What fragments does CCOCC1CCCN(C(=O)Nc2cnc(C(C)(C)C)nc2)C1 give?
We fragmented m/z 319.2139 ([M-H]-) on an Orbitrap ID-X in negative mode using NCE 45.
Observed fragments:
* 41.9981[0.14]
* 43.0184[0.02]
* 112.0763[0.02]
* 114.0919[0.02]
* 150.1030[0.08]
* 160.0509[0.09]
* 161.0588[0.15]
* 176.0822[1.00]
* 178.0979[0.03]
* 273.1714[0.09]
* 303.1820[0.02]
* 319.2132[0.46]
